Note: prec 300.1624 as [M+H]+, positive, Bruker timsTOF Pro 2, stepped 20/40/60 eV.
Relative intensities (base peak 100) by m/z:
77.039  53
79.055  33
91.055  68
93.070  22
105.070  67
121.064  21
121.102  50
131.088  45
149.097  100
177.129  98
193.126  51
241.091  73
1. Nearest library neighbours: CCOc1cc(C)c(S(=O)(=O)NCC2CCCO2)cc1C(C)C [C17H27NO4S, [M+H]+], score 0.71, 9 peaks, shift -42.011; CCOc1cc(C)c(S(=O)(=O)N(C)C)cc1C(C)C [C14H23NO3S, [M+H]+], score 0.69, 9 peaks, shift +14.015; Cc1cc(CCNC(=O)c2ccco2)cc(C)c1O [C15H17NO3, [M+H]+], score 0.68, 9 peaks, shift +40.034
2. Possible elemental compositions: C15H25NO3S (-1.3 ppm), C10H26ClN5OS (+1.6 ppm), C15H23ClFN3 (-4.4 ppm), C18H21NO3 (+10.0 ppm); 24 CHNOPSFCl formulas within 10 ppm
3. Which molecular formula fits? C15H25NO3S
4. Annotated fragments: 241.091 C12H17O3S+, 149.097 C10H13O+, 91.055 C7H7+
5. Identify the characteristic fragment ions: 91.055 = benzyl/tropylium, 77.039 = phenyl
6. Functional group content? sulfonamide, benzene ring
7. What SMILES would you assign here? CCOc1cc(C)c(S(=O)(=O)NC(C)C)cc1C(C)C
